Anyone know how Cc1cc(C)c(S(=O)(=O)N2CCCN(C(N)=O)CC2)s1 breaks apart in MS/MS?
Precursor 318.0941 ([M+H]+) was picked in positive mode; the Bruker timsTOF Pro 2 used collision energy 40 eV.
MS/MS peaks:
BEGIN PEAKS
77.0397   5
78.0474   2
98.0845   2
99.0270   14
99.0924   3
111.0273   34
126.0796   3
127.0220   52
139.0221   100
163.0544   6
174.9890   82
END PEAKS
Ion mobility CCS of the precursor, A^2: 166.3
